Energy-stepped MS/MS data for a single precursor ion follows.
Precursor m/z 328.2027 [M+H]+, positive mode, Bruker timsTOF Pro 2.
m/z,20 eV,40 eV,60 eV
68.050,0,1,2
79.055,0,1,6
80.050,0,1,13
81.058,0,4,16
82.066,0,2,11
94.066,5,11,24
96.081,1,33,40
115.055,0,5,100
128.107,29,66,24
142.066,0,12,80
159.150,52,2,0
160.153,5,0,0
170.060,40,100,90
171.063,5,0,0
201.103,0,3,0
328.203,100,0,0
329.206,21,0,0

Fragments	170.060 C11H8NO+, 159.150 C8H19N2O+, 142.066 C10H8N+, 128.107 C7H14NO+, 96.081 C6H10N+, 94.066 C6H8N+, 82.066 C5H8N+, 81.058 C5H7N+
Formula	C19H25N3O2
Smiles	COC1CC(CN(C)C(=O)Cc2cnc3ccccc3c2)N(C)C1
